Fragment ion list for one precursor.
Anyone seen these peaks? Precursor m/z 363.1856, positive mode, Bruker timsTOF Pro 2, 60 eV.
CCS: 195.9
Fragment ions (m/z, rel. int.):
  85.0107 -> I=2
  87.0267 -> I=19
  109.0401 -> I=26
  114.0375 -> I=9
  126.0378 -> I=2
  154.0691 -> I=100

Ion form [M+H]+; neutral M computed as 363.1856 - 1.0073 = 362.1783.
61 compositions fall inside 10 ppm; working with C18H26N4O2S (+1.9 ppm; RDBE 8).
The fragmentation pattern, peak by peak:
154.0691 C8H12NS+, loss of C10H15N3O2
114.0375 C5H8NS+, loss of C13H19N3O2
109.0401 C5H5N2O+, loss of C13H22N2OS
Identified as Cc1nc(C(C)(C)NC(=O)c2cnn(C3CCOCC3)c2C)sc1C (molecular formula C18H26N4O2S).
